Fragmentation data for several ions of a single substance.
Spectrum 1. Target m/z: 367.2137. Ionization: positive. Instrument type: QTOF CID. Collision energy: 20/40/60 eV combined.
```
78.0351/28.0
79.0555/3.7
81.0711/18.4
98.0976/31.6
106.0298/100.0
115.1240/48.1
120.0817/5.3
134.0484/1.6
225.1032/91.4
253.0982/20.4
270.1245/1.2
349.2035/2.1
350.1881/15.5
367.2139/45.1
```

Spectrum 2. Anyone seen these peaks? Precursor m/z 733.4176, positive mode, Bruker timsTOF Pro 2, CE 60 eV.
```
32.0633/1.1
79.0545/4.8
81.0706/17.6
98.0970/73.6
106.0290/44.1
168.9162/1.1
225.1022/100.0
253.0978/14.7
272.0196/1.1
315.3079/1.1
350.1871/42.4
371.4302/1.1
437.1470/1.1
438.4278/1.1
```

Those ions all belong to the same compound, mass 366.2064 from 367.2137 as [M+H]+, 366.2052 from 733.4176 as [2M+H]+.
Formula	C21H26N4O2
Fragments	from the [M+H]+ precursor, 225.1032 C14H13N2O+, 115.1240 C6H15N2+, 106.0298 C6H4NO+, 98.0976 C6H12N+, 78.0351 C5H4N+
Smiles	NC1CCC(NC(=O)C(Cc2ccccc2)NC(=O)c2cccnc2)CC1
